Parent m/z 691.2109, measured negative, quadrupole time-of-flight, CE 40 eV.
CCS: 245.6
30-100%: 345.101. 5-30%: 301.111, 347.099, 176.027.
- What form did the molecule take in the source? [2M-H]-
- what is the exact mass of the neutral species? 346.1084
- Which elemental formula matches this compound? C18H19ClN2O3
- What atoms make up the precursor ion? C36H37Cl2N4O6-
- Which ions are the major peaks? 345.101 C18H18ClN2O3-; 301.111 C17H18ClN2O-; 176.027 C10H7ClN-
- Top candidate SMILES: Cc1ccc2cc(Cl)cc(C(=O)N3CC(C(=O)O)CCC3C)c2n1
